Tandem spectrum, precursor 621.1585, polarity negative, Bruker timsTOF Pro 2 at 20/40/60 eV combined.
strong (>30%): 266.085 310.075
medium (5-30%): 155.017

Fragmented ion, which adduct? [2M-H]-
Which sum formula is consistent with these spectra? C14H17NO5S
What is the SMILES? CS(=O)(=O)c1cccc(C(=O)N2CCCC(C(=O)O)C2)c1
